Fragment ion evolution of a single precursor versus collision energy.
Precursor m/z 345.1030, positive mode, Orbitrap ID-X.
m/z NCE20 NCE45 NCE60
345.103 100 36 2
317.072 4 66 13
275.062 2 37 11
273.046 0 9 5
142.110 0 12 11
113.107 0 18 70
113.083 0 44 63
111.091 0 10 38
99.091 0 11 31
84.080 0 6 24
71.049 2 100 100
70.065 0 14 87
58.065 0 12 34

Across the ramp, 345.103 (C15H22ClN2O3S+) is the base peak at the low end and 71.049 (C4H7O+) at the high end.
Adduct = [M+H]+
Fragments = 317.072 C13H18ClN2O3S+, 275.062 C11H16ClN2O2S+, 142.110 C7H14N2O+, 113.107 C6H13N2+, 113.083 C6H11NO+, 111.091 C6H11N2+, 99.091 C5H11N2+, 84.080 C5H10N+
Formula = C15H21ClN2O3S
Smiles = O=S(=O)(c1cccc(Cl)c1)N1CCCN(C2CCOC2)CC1
